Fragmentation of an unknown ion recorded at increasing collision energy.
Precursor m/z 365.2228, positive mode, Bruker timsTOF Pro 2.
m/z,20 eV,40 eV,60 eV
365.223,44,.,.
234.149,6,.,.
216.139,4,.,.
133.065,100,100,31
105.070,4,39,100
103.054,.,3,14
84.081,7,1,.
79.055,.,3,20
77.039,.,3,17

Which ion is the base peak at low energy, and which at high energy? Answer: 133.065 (C9H9O+) and 105.070 (C8H9+), respectively.
ADDUCT: [M+H]+
FRAGMENTS: 133.065 C9H9O+; 105.070 C8H9+; 103.054 C8H7+; 77.039 C6H5+
FORMULA: C23H28N2O2
SMILES: Cc1cccc(C(=O)NC2(C)CCN(C(=O)c3cccc(C)c3C)C2)c1C
